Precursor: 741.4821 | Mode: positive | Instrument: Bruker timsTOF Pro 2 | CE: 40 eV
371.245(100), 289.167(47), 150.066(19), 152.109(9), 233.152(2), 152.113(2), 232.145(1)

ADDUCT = [2M+H]+
NEUTRAL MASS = 370.2369
FORMULA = C21H30N4O2
FRAGMENTS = 371.245 C21H31N4O2+; 289.167 C15H21N4O2+; 150.066 C7H8N3O+
GROUPS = lactam; piperidine
NAME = 6-[6-(cyclohexyloxy)pyrazin-2-yl]-1-cyclopropyl-decahydro-1,6-naphthyridin-2-one
SMILES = O=C1CCC2CN(c3cncc(OC4CCCCC4)n3)CCC2N1C1CC1
